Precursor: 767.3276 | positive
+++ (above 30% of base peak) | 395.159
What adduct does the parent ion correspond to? [2M+Na]+
Molecule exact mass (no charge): 372.1685
Molecular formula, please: C20H24N2O5
Assign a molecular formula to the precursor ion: C40H48N4NaO10+
Fragmentation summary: 395.159 C20H24N2NaO5+
Instrument: Bruker timsTOF Pro 2
Which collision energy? 40 eV
CCS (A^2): 260.6
